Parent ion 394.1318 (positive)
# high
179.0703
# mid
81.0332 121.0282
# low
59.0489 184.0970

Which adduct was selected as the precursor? [M+H]+. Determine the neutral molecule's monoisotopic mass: 393.1246. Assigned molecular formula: C19H23NO6S. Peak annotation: 179.0703 C10H11O3+, 121.0282 C7H5O2+, 81.0332 C5H5O+, 59.0489 C3H7O+. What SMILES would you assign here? COCCOc1ccc(C(=O)N2CCC(S(=O)(=O)Cc3ccco3)C2)cc1. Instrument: Orbitrap ID-X. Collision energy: 30% (normalized).
